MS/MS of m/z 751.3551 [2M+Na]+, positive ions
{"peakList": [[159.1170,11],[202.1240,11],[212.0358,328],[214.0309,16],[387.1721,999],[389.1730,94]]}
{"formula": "C19H28N2O3S", "groups": "sulfone; urea; benzene ring; pyrrolidine", "smiles": "Cc1ccc(C2CC(C)N(C(=O)NCC3CCCCS3(=O)=O)C2)cc1", "name": "N-[(1,1-dioxo-1lambda6-thian-2-yl)methyl]-2-methyl-4-(4-methylphenyl)pyrrolidine-1-carboxamide", "instrument": "Bruker timsTOF Pro 2", "collision_energy": "60 eV", "ccs": "277.3"}
